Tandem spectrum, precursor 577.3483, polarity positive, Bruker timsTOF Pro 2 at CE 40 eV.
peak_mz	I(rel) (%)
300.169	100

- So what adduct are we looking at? [2M+Na]+
- Determine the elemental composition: C15H23N3O2
- Report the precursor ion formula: C30H46N6NaO4+
- Which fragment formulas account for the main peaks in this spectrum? 300.169 C15H23N3NaO2+
